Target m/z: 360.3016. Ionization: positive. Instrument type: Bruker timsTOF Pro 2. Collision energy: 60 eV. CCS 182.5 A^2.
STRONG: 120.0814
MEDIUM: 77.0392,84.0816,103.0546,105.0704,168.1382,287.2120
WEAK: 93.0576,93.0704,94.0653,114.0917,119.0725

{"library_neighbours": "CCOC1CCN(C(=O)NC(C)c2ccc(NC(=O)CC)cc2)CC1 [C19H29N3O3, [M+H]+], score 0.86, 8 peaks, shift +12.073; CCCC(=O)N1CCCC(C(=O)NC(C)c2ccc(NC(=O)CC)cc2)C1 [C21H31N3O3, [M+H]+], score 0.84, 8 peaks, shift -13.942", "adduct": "[M+H]+", "candidate_formulas": "C22H37N3O (+1.8 ppm), C20H42NO2P (-2.8 ppm), C21H42ClNO (-3.3 ppm), C15H34FN9 (+6.1 ppm); 6 CHNOPSFCl formulas within 10 ppm", "formula": "C22H37N3O", "diagnostic_ions": "84.0816 = tetrahydropyridinium (piperidine type); 77.0392 = phenyl", "smiles": "CCN(CC)CCc1ccc(NC2CCN(C(=O)C(C)(C)C)CC2)cc1"}
